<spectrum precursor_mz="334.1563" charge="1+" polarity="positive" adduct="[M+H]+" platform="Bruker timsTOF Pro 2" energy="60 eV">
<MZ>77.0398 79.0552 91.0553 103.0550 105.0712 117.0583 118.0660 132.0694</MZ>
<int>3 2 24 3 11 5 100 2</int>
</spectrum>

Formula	C20H19N3O2
Precursor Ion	C20H20N3O2+
Rdbe	13
Smiles	c1(Cc2ccccc2C)noc(C2Cc3ccccc3N2C(C)=O)n1
Name	1-[(2S)-2-{3-[(2-methylphenyl)methyl]-1,2,4-oxadiazol-5-yl}-2,3-dihydro-1H-indol-1-yl]ethan-1-one
